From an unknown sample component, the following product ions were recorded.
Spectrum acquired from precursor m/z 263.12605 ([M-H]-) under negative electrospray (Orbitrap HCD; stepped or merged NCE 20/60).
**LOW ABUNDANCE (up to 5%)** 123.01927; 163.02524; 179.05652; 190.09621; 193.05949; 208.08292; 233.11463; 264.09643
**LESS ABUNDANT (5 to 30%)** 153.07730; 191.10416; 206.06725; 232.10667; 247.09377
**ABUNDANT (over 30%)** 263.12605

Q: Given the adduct [M-H]-, what is the neutral mass? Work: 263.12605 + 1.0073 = 264.1333 Da.
Accurate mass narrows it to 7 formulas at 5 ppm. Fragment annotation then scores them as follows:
C11H16N6O2 -0.6 ppm, 96%
C11H24N2OS2 +1.2 ppm, 59%
C13H19F3O2 -1.5 ppm, 43%
C6H16F4N6O +4.4 ppm, 3%
C8H17FN6O3 -4.9 ppm, 9%
The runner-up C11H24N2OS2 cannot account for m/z 191.10416, which C11H16N6O2 explains as C8H11N6-.
Scoring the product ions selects C11H16N6O2 (mass error -0.6 ppm, RDBE 7).
Fragment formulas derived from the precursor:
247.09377 C10H11N6O2-, loss of CH4
232.10667 C10H12N6O-, loss of CH3O
208.08292 C8H10N5O2-, loss of C3H5N
206.06725 C8H8N5O2-, loss of C3H7N
191.10416 C8H11N6-, loss of C3H4O2
179.05652 C7H7N4O2-, loss of C4H8N2
153.07730 C6H9N4O-, loss of C5H6N2O
Which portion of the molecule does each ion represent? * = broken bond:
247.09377 *OCc1cc(=O)n2[nH]c(N3CCNCC3)nc2n1
232.10667 *Cc1cc(=O)n2[nH]c(N3CCNCC3)nc2n1
179.05652 *c1nc2nc(COC)cc(=O)n2[nH]1
The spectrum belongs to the C11H16N6O2 compound COCc1cc(=O)n2[nH]c(N3CCNCC3)nc2n1.
